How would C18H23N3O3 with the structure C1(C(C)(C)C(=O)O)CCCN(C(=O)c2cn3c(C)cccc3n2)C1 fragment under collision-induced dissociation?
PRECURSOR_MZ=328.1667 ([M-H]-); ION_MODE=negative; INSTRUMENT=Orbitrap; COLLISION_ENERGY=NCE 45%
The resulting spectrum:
dominant (> 30 %) | 131.0609 [C8H7N2-]
intermediate (5–30 %) | 328.1666 [C18H22N3O3-], 107.0609, 284.1766 [C17H22N3O-]
minor (≤ 5 %) | 157.0402 [C9H5N2O-]
